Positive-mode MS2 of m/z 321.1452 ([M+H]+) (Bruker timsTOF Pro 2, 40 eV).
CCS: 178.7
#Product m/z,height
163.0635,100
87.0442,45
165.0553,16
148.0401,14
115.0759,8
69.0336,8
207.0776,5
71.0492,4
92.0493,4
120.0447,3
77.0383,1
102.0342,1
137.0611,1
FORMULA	C16H20N2O5
SMILES	C1(OCC)(c2nnc(-c3ccc(OC)c(OC)c3)o2)CCOC1
